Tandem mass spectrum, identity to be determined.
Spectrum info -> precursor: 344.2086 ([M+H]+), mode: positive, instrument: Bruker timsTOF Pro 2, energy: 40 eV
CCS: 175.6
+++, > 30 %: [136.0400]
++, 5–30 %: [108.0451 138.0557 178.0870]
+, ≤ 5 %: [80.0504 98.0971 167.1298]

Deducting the [M+H]+ adduct from the precursor gives 344.2086 - 1.0073 = 343.2013 Da.
Accurate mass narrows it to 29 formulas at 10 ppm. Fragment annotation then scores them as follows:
C18H25N5O2 +1.5 ppm, 100%
C15H26FN5O3 -1.9 ppm, 100%
C16H30N3O3P -3.4 ppm, 100%
C13H26ClN9 +3.9 ppm, 100%
C12H27F2N5O4 -5.2 ppm, 100%
Same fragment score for C18H25N5O2 and C13H26ClN9; reported formula C18H25N5O2 (error +1.5 ppm, RDBE 9).
Product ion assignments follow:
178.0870 C10H12NO2+, loss of C8H14N4
167.1298 C8H15N4+, loss of C10H11NO2
138.0557 C7H8NO2+, loss of C11H18N4
136.0400 C7H6NO2+, loss of C11H20N4
108.0451 C6H6NO+, loss of C12H20N4O
Putative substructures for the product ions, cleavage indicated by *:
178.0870 *C(=O)c1ccc(C)nc1OCCC
167.1298 *N1CCCC(Cn2ccnn2)C1
138.0557 *Oc1nc(C)ccc1C(*)=O
136.0400 *Oc1nc(C)ccc1C(*)=O
Annotation: CCCOc1nc(C)ccc1C(=O)N1CCCC(Cn2ccnn2)C1, C18H25N5O2
